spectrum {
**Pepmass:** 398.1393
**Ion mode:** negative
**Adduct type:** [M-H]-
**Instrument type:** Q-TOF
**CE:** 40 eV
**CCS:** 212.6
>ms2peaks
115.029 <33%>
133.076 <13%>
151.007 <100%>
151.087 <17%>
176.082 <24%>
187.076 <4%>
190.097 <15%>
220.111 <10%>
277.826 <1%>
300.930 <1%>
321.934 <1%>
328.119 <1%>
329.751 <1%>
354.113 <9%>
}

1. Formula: C20H22ClN5O2
2. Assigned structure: n1[nH]c2c(c1C(=O)N1CCN(c3ccc(C#N)cc3Cl)CC1)CC(C)OC2C
